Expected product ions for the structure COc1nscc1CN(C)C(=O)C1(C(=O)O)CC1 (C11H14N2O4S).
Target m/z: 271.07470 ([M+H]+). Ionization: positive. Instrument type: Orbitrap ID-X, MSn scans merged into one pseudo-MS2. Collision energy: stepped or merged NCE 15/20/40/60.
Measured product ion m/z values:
tall, over 30% at m/z 44.97937 70.99493 101.00547 128.01616.
medium, 5 to 30% at m/z 54.03382 72.00272 73.01052 98.00578 98.98981.
short, up to 5% at m/z 52.01819 59.99019 69.97455 99.99763 100.02144 191.04793.
